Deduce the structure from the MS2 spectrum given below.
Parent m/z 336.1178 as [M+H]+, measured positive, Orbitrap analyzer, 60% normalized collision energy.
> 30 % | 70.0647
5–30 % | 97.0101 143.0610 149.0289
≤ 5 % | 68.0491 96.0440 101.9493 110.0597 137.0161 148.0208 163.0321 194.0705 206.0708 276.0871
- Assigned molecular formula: C16H18FN3O2S
- Tentative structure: CCc1ncnc(OC2CCN(C(=O)Cc3ccsc3)C2)c1F
